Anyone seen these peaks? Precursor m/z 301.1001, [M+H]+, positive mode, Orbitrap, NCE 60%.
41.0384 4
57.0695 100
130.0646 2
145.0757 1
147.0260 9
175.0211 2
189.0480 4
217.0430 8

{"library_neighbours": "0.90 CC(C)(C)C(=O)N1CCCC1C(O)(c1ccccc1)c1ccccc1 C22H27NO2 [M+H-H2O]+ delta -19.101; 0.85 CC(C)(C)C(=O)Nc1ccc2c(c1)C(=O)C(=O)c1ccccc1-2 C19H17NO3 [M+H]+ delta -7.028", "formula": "C16H16N2O2S", "fragments": "217.0430 C11H9N2OS+, 189.0480 C10H9N2S+, 57.0695 C4H9+, 41.0384 C3H5+", "smiles": "CC(C)(C)C(=O)Nc1nc(-c2cc3ccccc3o2)cs1"}
